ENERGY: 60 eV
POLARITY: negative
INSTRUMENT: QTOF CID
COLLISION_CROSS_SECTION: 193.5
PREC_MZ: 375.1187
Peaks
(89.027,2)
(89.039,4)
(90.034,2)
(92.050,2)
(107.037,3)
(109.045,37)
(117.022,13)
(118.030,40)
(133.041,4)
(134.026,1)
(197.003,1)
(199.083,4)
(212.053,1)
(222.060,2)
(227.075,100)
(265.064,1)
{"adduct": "[M-H]-", "formula": "C19H21FN2O3S", "smiles": "Cc1ccc(F)cc1C(=O)Nc1ccc(S(=O)(=O)NC2CCCC2)cc1"}
